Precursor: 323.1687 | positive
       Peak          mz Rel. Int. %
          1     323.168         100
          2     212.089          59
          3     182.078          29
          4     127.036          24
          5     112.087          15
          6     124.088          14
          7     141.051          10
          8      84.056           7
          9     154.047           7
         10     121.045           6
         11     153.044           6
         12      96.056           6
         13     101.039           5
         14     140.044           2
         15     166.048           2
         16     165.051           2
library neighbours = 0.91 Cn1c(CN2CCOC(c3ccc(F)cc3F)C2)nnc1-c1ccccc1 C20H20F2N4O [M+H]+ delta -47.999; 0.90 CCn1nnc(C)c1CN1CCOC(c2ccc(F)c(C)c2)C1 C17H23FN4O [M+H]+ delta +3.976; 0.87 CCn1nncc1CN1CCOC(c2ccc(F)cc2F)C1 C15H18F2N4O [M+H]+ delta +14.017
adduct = [M+H]+
neutral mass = 322.1605
formula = C16H20F2N4O
fragments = 212.089 C11H12F2NO+; 182.078 C10H10F2N+; 141.051 C8H7F2+; 127.036 C7H5F2+; 112.087 C5H10N3+
smiles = CCn1nnc(C)c1CN1CCOC(c2ccc(F)cc2F)C1
instrument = Bruker timsTOF Pro 2
collision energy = 20/40/60 eV combined
ccs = 174.7
